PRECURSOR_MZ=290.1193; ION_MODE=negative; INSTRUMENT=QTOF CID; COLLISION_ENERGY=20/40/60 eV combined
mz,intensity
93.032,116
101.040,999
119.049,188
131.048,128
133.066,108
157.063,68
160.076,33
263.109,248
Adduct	[M-H]-
Formula	C19H17NO2
Name	N-(3-phenylprop-2-yn-1-yl)-3,4-dihydro-2H-1-benzopyran-3-carboxamide
Smiles	O=C(NCC#Cc1ccccc1)C1COc2ccccc2C1
